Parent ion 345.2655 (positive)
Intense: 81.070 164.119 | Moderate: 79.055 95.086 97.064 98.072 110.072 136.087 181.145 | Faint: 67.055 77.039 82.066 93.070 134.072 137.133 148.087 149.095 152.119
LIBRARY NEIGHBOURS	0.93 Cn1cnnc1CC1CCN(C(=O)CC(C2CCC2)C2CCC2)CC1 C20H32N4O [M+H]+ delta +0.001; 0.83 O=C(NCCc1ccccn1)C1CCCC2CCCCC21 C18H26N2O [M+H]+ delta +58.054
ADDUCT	[M+H]+
CANDIDATE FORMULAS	C20H32N4O (+1.8 ppm), C19H36O5 (+5.7 ppm), C13H29FN10 (+6.3 ppm), C20H37FOS (+9.6 ppm); 11 CHNOPSFCl formulas within 10 ppm
FORMULA	C20H32N4O
FRAGMENTS	181.145 C9H17N4+, 164.119 C9H14N3+, 110.072 C5H8N3+, 95.086 C7H11+, 81.070 C6H9+
RDBE	7
SMILES	Cn1cnnc1CC1CCN(C(=O)C2CCC3CCCCC3C2)CC1
NAME	1-(decahydronaphthalene-2-carbonyl)-4-[(4-methyl-4H-1,2,4-triazol-3-yl)methyl]piperidine
INSTRUMENT	Bruker timsTOF Pro 2
COLLISION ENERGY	60 eV
CCS	190.8
